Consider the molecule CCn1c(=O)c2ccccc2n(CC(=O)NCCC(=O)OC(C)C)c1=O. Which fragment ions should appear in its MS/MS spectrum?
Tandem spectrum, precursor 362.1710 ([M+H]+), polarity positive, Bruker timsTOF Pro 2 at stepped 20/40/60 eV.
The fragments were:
132.0455=100,231.0773=46 [C12H11N2O3+],203.0811=27,231.0808=11,232.0765=8,
77.0387=6 [C6H5+],203.0874=6,203.0908=5,267.0716=5,302.1156=5 [C15H16N3O4+],
104.0560=4
Collision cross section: 189.0
